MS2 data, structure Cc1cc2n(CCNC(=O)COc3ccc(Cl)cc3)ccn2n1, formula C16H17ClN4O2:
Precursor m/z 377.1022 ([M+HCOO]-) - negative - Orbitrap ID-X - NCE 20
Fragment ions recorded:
m/z 44.9976=9  120.0560=100  184.0159=3  273.0901=13  331.0956=32(C16H16ClN4O2-)
